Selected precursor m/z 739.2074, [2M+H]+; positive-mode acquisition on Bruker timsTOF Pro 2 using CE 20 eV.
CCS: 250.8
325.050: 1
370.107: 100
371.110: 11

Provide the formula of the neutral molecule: C15H19N3O6S
